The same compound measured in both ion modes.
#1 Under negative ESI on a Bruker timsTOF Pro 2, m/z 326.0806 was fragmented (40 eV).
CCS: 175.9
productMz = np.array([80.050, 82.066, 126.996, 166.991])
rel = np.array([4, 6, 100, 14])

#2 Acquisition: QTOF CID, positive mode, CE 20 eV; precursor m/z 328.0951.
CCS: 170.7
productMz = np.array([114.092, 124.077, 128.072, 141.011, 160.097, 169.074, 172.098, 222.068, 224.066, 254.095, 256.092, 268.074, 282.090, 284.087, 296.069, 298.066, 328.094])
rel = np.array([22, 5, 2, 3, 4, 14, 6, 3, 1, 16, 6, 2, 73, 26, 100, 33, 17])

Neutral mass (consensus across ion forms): 327.0879 from 326.0806 as [M-H]-; 327.0878 from 328.0951 as [M+H]+
FORMULA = C15H18ClNO5
FRAGMENTS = from the [M+H]+ precursor, 296.069 C14H15ClNO4+; 282.090 C14H17ClNO3+; 254.095 C13H17ClNO2+; 169.074 C8H11NO3+; 114.092 C6H12NO+
SMILES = COCC1(C(=O)O)CCCN1C(=O)COc1cccc(Cl)c1
